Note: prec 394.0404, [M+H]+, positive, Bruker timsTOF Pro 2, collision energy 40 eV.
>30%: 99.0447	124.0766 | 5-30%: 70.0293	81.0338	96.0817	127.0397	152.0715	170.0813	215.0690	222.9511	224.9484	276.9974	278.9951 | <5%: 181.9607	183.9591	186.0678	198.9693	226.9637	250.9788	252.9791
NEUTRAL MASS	393.0324
PRECURSOR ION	C16H17BrN3O4+
FRAGMENTS	222.9511 C8H4BrN2O+; 152.0715 C8H10NO2+; 124.0766 C7H10NO+; 99.0447 C5H7O2+; 81.0338 C5H5O+
FORMULA	C16H16BrN3O4
RDBE	10
GROUPS	carboxylic acid; amide; benzene ring; aryl bromide
SMILES	CC(NC(=O)C1(C(=O)O)CCC1)c1nc(-c2ccc(Br)cc2)no1
